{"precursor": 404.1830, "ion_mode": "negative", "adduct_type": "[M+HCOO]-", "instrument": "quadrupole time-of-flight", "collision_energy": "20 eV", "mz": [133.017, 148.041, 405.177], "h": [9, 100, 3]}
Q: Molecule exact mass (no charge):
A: 359.1845
Q: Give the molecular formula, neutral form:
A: C19H25N3O4
Q: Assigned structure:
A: COc1cc(C#N)ccc1OCCCC(=O)NCC(=O)N1CCCCC1
